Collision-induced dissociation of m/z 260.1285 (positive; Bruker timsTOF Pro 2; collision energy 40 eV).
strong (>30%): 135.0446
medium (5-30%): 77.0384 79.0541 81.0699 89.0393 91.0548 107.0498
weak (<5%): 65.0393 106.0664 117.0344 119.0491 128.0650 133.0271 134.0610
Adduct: [M+H]+
Formula: C15H17NO3
Smiles: O=C(O)c1cccc(CNC(=O)C2CC2C2CC2)c1
